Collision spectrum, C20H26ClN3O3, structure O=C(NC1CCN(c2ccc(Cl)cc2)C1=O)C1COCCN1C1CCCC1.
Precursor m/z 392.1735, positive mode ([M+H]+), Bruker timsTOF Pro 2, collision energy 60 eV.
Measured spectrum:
No.;Product m/z;Abund;ion
1;86.0603;100;C4H8NO+
2;154.1234;44;C9H16NO+
3;140.0269;13;C7H7ClN+
CCS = 199.2
